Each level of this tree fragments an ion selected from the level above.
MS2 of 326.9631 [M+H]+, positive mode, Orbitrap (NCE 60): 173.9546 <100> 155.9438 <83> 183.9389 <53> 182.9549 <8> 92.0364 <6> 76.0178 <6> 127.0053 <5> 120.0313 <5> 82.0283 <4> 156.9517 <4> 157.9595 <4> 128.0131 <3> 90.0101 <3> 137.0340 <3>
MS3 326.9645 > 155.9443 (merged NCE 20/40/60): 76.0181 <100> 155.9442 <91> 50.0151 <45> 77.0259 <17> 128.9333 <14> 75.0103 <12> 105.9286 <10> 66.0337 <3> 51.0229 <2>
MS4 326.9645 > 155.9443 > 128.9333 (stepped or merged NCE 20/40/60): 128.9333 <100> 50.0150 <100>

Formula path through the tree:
C11H9BrClN4O+ -(C6H6ClN3O)-> C5H3BrN+ -(CHN)-> C4H2Br+
1. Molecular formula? C11H8BrClN4O
2. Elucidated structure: O=C(NNc1cccc(Cl)n1)c1cncc(Br)c1
